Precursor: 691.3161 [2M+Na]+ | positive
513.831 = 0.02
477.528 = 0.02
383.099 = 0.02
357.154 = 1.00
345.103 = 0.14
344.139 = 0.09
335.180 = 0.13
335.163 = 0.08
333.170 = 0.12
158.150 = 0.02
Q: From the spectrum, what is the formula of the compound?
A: C16H22N4O4
Q: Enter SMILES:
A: COCCn1ccc(NC(=O)NCc2cccc(OC)c2OC)n1
Q: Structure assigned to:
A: 1-[(2,3-dimethoxyphenyl)methyl]-3-[1-(2-methoxyethyl)-1H-pyrazol-3-yl]urea
Q: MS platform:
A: Bruker timsTOF Pro 2
Q: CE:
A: 40 eV
Q: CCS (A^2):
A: 248.1
